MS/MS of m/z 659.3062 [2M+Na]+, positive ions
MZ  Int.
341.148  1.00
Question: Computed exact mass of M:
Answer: 318.1580
Question: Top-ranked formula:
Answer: C17H22N2O4
Question: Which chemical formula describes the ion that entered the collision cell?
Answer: C34H44N4NaO8+
Question: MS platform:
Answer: Bruker timsTOF Pro 2
Question: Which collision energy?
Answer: 20 eV
Question: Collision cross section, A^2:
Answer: 247.9
